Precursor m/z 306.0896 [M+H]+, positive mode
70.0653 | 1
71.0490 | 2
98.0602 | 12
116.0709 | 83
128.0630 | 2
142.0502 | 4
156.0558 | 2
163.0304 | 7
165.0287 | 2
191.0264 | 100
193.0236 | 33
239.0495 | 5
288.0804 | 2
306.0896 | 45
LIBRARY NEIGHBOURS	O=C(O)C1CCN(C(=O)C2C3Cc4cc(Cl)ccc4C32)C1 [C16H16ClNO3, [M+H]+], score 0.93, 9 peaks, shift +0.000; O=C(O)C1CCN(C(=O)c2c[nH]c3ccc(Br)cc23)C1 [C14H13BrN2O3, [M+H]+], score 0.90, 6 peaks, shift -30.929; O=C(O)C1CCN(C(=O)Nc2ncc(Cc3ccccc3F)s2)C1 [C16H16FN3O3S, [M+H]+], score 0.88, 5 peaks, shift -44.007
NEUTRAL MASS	305.0819
FORMULA	C16H16ClNO3
GROUPS	carboxylic acid, amide, benzene ring, pyrrolidine, aryl chloride
SMILES	O=C(O)C1CCN(C(=O)C2C3Cc4c(Cl)cccc4C32)C1
INSTRUMENT	Bruker timsTOF Pro 2
COLLISION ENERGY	20 eV
CCS	173.3
